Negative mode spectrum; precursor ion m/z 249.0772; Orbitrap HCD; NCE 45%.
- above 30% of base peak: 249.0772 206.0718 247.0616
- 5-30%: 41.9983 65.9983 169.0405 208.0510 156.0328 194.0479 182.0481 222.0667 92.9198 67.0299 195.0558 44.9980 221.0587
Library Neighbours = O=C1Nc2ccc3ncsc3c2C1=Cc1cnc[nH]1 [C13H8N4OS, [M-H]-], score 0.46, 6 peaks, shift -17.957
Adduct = [M-H]-
Neutral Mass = 250.0855
Candidate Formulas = C10H15FO6 (-3.2 ppm), C14H10N4O (-3.9 ppm), C8H15ClN4O3 (+4.8 ppm); 8 CHNOPSFCl formulas within 5 ppm
Formula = C14H10N4O
Fragments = 222.0667 C13H8N3O-; 208.0510 C12H6N3O-; 206.0718 C13H8N3-; 194.0479 C12H6N2O-; 41.9983 CNO-
Diagnostic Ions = 41.9983 = cyanate
Class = Bipyridines and oligopyridines
Groups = nitrile; pyridine; imidazole
Name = Olprinone
Smiles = Cc1[nH]c(=O)c(C#N)cc1-c1ccc2nccn2c1
